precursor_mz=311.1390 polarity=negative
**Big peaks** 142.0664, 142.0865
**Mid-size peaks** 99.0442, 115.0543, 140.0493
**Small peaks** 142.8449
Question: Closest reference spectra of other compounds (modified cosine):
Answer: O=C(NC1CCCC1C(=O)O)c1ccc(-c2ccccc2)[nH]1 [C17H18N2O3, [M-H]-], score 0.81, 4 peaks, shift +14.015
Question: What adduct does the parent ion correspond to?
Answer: [M-H]-
Question: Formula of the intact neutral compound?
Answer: C18H20N2O3
Question: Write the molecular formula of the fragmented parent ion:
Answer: C18H19N2O3-
Question: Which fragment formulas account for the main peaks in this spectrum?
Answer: 142.0865 C7H12NO2-, 142.0664 C10H8N-, 140.0493 C10H6N-, 99.0442 C5H7O2-
Question: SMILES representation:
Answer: CC1CN(C(=O)c2c[nH]cc2-c2ccccc2)CC1(C)C(=O)O
Question: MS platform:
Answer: Bruker timsTOF Pro 2
Question: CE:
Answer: 60 eV
Question: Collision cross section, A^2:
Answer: 197.0
